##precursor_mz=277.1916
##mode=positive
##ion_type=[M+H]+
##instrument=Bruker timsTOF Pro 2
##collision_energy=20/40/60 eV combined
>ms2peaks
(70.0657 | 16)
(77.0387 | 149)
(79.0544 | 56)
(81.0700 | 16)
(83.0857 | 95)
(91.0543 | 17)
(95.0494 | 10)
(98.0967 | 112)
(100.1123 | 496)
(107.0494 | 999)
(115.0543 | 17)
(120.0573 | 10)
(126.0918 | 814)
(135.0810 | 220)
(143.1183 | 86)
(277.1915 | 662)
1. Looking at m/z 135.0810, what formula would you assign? C9H11O+
2. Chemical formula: C16H24N2O2
3. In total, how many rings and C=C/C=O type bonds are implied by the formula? 6
4. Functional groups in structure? phenol, urea, benzene ring
5. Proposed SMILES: CC(Cc1ccc(O)cc1)NC(=O)N1CCCCCC1
